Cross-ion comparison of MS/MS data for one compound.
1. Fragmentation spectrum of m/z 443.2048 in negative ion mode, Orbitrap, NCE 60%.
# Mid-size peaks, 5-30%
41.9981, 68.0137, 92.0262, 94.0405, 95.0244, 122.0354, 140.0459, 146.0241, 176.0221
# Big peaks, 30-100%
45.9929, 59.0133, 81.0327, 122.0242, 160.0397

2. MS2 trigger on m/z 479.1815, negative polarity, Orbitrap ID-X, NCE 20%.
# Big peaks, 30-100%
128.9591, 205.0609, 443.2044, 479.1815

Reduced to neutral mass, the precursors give 444.2121 from 443.2048 as [M-H]-, 444.2121 from 479.1815 as [M+Cl]-.
- Molecular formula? C21H28N6O5
- Fragment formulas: from the [M-H]- precursor, 160.0397 C9H6NO2-; 122.0354 C5H4N3O-; 122.0242 C6H4NO2-; 81.0327 C3H3N3-; 45.9929 NO2-
- Any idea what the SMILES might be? CCC(NC(=O)Nc1cnn(CC(=O)N2CC(C)OC(C)C2)c1)c1cccc([N+](=O)[O-])c1
